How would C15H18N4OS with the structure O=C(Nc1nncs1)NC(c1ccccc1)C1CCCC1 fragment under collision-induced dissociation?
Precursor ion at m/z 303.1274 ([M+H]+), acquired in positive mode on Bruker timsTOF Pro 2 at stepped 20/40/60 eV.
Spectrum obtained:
**≤ 5 %** 117.070 [C9H9+]; 79.054 [C6H7+]
**5–30 %** 303.127 [C15H19N4OS+]; 159.118 [C12H15+]; 145.019 [C3H5N4OS+]; 122.024; 94.029; 81.070 [C6H9+]
**> 30 %** 102.013 [C2H4N3S+]; 91.055 [C7H7+]
